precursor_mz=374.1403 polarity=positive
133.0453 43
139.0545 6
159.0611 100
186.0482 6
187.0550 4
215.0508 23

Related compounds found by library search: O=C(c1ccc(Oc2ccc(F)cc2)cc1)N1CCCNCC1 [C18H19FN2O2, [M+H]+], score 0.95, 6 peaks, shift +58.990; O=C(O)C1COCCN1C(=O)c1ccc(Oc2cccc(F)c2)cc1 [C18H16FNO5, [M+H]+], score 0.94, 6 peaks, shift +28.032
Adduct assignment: [M+H]+
Monoisotopic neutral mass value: 373.1326
Suggest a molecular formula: C20H20FNO5
Fragment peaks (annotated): 215.0508 C13H8FO2+; 187.0550 C12H8FO+; 186.0482 C12H7FO+; 159.0611 C11H8F+; 139.0545 C11H7+
Elucidated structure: O=C(O)CN(C(=O)c1ccc(Oc2cccc(F)c2)cc1)C1CCOCC1
Instrument: Bruker timsTOF Pro 2
CE: 60 eV
Collision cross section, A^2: 191.8
